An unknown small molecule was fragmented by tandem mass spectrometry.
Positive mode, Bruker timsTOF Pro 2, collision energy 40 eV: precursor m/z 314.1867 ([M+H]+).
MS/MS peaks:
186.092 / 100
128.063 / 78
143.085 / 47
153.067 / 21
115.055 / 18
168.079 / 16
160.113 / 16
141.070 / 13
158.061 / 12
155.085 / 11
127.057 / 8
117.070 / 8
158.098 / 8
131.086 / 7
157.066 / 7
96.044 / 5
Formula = C18H23N3O2
Name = N-(1-methyl-6-oxopiperidin-3-yl)-5-phenyl-1,2,3,6-tetrahydropyridine-1-carboxamide
Smiles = CN1CC(NC(=O)N2CCC=C(c3ccccc3)C2)CCC1=O
